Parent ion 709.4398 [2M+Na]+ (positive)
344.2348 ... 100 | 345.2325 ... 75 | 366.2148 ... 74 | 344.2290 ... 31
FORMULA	C20H29N3O2
INSTRUMENT	Bruker timsTOF Pro 2
COLLISION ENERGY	20 eV
CCS	253.7
